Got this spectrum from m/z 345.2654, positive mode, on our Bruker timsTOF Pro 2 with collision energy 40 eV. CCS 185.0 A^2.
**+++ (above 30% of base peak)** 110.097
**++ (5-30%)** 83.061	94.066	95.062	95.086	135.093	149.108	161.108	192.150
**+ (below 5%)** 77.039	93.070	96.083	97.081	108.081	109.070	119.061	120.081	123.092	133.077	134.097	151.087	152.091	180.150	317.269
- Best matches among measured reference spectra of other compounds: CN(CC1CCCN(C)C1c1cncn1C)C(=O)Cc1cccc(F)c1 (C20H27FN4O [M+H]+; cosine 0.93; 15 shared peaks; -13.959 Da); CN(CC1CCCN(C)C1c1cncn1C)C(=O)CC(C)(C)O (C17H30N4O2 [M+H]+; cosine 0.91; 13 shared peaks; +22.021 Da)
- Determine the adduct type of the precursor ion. [M+H]+
- Molecular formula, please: C20H32N4O
- Best-matching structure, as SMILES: CN(CC1CCCN(C)C1c1cncn1C)C(=O)C(C1CC1)C1CC1
